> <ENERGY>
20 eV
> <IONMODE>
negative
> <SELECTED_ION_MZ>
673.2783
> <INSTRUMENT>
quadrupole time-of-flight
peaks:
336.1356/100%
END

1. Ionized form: [2M-H]-
2. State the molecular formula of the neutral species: C19H19N3O3
3. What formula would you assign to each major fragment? 336.1356 C19H18N3O3-
4. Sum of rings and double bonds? 12
